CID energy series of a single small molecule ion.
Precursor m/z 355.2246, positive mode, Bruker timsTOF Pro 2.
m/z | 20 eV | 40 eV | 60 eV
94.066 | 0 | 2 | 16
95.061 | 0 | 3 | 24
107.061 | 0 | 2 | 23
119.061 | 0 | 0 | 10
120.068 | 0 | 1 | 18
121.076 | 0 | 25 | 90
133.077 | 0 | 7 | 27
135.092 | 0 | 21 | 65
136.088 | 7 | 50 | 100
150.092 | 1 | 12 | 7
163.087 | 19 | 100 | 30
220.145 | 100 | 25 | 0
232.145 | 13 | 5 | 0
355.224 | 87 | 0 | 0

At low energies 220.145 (C12H18N3O+) dominates the spectrum; 136.088 (C7H10N3+) does so at high energies.
1. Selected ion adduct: [M+H]+
2. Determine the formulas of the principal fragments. 232.145 C13H18N3O+; 220.145 C12H18N3O+; 163.087 C9H11N2O+; 150.092 C9H12NO+; 136.088 C7H10N3+; 135.092 C8H11N2+; 133.077 C8H9N2+; 121.076 C7H9N2+
3. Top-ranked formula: C19H26N6O
4. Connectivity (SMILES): Cc1cnc(NCC2CCC(=O)N(C3CC3)C2c2nccn2C)nc1C
